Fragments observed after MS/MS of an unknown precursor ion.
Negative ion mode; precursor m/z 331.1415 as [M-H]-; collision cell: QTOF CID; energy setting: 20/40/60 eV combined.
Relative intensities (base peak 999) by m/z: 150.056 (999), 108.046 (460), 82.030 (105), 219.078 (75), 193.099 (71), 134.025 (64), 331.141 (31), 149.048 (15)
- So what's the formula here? C16H20N4O4
- Tentative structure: CC(=O)Nc1cccc(OCCNC(=O)NCc2cc(C)on2)c1
